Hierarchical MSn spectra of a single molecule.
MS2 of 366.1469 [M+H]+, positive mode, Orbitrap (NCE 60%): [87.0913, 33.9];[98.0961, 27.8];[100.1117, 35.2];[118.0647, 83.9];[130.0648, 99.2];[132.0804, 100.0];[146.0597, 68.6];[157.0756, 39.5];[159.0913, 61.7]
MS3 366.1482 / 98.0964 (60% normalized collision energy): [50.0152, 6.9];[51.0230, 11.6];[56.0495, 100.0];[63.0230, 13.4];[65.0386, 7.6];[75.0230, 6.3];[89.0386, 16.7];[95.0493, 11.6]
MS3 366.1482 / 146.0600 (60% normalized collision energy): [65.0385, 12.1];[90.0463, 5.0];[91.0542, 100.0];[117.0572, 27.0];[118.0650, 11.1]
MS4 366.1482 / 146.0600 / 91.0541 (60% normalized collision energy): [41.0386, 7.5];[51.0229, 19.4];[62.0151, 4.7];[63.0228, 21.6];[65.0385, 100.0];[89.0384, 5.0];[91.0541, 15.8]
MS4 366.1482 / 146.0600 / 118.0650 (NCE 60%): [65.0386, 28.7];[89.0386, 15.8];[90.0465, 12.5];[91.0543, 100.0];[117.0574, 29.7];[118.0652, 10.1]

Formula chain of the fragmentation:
C17H24N3O4S+, minus C11H12N2O4S gives C6H12N+
Q: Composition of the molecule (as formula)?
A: C17H23N3O4S
Q: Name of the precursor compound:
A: (2R)-3-(1H-indol-3-yl)-2-{[(4-methylpiperidin-1-yl)sulfonyl]amino}propanoic acid
Q: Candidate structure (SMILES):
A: CC1CCN(S(=O)(=O)NC(Cc2c[nH]c3ccccc23)C(=O)O)CC1
